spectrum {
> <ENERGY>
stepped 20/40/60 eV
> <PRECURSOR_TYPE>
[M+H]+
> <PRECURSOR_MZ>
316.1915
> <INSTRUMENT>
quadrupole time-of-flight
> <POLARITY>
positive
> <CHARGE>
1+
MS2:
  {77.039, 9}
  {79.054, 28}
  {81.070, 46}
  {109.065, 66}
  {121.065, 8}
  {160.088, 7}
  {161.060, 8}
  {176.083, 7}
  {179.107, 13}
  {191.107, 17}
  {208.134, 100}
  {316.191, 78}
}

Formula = C19H25NO3
Smiles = COc1cc(OC)cc(C2CCN(C(=O)C3C4CCCC43)C2)c1
Name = 1-{bicyclo[3.1.0]hexane-6-carbonyl}-3-(3,5-dimethoxyphenyl)pyrrolidine
